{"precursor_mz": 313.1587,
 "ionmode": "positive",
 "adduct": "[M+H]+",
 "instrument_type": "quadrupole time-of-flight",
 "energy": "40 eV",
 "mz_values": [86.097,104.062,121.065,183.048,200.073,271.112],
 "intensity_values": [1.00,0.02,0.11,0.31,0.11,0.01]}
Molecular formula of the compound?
C15H24N2O3S
Molecular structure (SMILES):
CC(C)N(C)CC(=O)NCCc1ccc(S(C)(=O)=O)cc1
Identified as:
N-[2-(4-methanesulfonylphenyl)ethyl]-2-[methyl(propan-2-yl)amino]acetamide
